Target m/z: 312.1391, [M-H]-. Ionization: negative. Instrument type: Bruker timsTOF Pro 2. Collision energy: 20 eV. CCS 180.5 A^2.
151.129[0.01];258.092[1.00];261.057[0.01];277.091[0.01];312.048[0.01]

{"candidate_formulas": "C14H20F5NO (-0.4 ppm), C14H23N3O3S (+1.2 ppm), C15H24NO4P (+6.6 ppm), C10H23N3O8 (-6.8 ppm); 34 CHNOPSFCl formulas within 10 ppm", "formula": "C14H23N3O3S", "rdbe": "5", "smiles": "C1COC(c2cnn(CC)c2)C(NS(=O)(=O)CCC=C)C1"}
